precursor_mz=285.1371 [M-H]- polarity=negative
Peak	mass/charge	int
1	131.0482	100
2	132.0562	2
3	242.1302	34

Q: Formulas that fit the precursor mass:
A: C13H23N2O3P (-0.9 ppm), C15H18N4O2 (+4.9 ppm), C10H19ClN8 (+7.9 ppm), C20H18N2 (-9.2 ppm); 22 CHNOPSFCl formulas within 10 ppm
Q: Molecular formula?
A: C15H18N4O2
Q: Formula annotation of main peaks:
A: 242.1302 C14H16N3O-
Q: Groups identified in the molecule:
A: urea, benzene ring
Q: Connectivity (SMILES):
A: NC(=O)Nc1ccc(-c2noc(CC3CCCC3)n2)cc1
Q: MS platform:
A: Bruker timsTOF Pro 2
Q: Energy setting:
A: stepped 20/40/60 eV
Q: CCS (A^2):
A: 200.8
